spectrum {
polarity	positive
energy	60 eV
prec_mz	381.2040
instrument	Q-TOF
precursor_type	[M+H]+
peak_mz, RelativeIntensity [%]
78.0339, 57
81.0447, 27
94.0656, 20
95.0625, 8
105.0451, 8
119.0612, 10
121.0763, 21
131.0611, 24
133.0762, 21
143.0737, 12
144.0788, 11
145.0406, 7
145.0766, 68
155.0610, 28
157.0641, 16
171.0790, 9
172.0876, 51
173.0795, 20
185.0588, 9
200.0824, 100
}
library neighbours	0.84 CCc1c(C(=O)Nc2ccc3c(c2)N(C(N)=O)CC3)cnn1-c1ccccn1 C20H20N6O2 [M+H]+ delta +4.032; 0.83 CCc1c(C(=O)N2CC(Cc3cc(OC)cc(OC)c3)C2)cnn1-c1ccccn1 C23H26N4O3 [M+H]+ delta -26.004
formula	C20H24N6O2
smiles	CCc1c(C(=O)NCC2CCCOC2c2cn[nH]c2)cnn1-c1ccccn1
